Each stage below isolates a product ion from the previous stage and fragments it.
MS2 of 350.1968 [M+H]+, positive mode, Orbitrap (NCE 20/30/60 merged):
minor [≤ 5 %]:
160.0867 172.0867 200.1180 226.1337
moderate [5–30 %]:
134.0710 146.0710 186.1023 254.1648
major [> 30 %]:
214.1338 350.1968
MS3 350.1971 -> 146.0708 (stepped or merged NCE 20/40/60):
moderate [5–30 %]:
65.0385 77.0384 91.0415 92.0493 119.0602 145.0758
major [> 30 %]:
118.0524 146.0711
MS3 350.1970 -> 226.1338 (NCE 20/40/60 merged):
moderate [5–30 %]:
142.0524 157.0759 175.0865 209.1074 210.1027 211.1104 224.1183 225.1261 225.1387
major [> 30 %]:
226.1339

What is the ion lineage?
C20H24N5O+ -(C12H16N2O)-> C8H8N3+
formula	C20H23N5O
smiles	c1ccc2[nH]c(N3CCC(COc4ccc(C5CC5)nn4)CC3)nc2c1
